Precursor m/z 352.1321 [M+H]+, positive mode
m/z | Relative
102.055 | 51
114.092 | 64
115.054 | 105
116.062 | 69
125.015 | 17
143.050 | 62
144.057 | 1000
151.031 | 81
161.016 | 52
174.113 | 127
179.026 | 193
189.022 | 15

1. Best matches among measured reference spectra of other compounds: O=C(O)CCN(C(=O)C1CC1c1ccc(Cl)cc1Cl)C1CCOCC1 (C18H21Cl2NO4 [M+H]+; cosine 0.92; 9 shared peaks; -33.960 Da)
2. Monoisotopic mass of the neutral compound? 351.1237
3. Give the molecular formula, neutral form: C18H22ClNO4
4. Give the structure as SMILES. C1(c2cccc(Cl)c2)CC1C(=O)N(CCC(=O)O)C1CCOCC1
5. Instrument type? Bruker timsTOF Pro 2
6. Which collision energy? 40 eV
7. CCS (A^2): 183.5
